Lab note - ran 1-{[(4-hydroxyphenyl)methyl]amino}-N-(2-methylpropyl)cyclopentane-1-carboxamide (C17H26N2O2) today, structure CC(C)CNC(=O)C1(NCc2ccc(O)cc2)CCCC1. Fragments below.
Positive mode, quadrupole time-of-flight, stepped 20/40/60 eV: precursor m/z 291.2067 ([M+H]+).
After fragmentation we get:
[67.0545/2[C5H7+] 77.0388/17[C6H5+] 79.0546/3[C6H7+] 84.0810/51[C5H10N+] 107.0495/100[C7H7O+] 168.1387/11[C10H18NO+] 185.1653/59[C10H21N2O+]]
Collision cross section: 177.5
